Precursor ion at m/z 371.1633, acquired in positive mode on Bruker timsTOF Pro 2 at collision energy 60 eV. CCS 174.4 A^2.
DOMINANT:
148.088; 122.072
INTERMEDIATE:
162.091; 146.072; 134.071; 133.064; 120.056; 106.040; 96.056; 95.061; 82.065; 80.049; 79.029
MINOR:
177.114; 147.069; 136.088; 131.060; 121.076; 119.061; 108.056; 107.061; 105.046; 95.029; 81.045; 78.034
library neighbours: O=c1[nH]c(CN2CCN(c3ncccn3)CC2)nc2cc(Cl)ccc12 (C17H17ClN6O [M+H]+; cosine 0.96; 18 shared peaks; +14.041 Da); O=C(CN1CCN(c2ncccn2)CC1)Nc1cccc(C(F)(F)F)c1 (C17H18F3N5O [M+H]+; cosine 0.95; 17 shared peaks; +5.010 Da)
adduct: [M+H]+
neutral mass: 370.1554
formula: C18H19FN6O2
rdbe: 12
groups: tertiary amine; benzene ring; piperazine; pyrimidine; aryl fluoride
smiles: Fc1ccc(OCc2noc(CN3CCN(c4ncccn4)CC3)n2)cc1
